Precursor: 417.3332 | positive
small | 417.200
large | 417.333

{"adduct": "[M+H]+", "formula": "C23H40N6O", "precursor_ion": "C23H41N6O+", "instrument": "Orbitrap ID-X", "collision_energy": "20% (normalized)"}
